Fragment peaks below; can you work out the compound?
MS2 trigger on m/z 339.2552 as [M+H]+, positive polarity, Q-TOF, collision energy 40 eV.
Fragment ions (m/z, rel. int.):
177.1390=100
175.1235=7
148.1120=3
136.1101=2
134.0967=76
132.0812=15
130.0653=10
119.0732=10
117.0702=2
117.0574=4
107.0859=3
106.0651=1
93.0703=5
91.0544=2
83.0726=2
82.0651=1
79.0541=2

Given [M+H]+, one obtains M = 339.2552 - 1.0073 = 338.2479 Da.
10 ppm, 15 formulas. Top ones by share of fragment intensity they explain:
C18H31FN4O -0.8 ppm, 94%
C21H30N4 +2.6 ppm, 98%
C20H35ClN2 -2.8 ppm, 83%
C11H28F2N10 +3.8 ppm, 6%
C18H34N4S -7.4 ppm, 94%
Best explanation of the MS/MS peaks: C21H30N4 (+2.6 ppm, RDBE 9).
Proposed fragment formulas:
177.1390 C11H17N2+, loss of C10H14N2
175.1235 C11H15N2+, loss of C10H16N2
134.0967 C9H12N+, loss of C12H19N3
132.0812 C9H10N+, loss of C12H21N3
130.0653 C9H8N+, loss of C12H23N3
119.0732 C8H9N+, loss of C13H22N3
117.0574 C8H7N+, loss of C13H24N3
The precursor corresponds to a C21H30N4 species with structure CC(C)c1cccc(CN(C)CC2CCN(C)C2c2cccnc2)n1.
